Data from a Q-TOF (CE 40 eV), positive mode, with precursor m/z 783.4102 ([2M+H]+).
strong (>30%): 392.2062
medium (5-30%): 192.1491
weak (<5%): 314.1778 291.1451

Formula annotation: C22H25N5O2
Annotate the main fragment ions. 392.2062 C22H26N5O2+; 192.1491 C11H18N3+
Give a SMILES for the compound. Cc1noc(-c2ccccc2)c1NC(=O)NC1CCN(Cc2ccncc2)CC1
